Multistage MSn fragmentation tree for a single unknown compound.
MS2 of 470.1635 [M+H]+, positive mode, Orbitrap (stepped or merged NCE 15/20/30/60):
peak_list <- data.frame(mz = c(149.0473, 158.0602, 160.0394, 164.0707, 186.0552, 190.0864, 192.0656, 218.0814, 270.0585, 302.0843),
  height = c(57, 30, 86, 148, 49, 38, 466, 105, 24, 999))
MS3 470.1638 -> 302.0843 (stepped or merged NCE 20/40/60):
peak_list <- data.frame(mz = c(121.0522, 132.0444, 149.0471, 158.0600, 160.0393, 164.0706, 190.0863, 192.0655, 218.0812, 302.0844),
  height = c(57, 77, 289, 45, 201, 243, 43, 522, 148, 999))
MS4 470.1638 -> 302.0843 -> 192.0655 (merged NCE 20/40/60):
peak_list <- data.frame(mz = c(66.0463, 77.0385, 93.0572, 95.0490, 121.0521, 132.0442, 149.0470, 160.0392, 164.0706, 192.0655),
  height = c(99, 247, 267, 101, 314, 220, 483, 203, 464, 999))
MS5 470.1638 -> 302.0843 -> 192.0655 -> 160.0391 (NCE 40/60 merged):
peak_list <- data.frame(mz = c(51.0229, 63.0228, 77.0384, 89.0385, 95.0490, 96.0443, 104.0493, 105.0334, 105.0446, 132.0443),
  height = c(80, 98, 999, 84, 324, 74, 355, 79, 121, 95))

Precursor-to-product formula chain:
C25H28NO6S+ -(C9H12O3)-> C16H16NO3S+ -(C6H6S)-> C10H10NO3+ -(CH4O)-> C9H6NO2+
Q: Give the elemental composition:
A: C25H27NO6S
Q: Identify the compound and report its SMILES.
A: C1(c2ccc(OC)c(OC)c2OC)C(C(=O)OC)=C(C)NC2=C1C(=O)CC(c1cccs1)C2
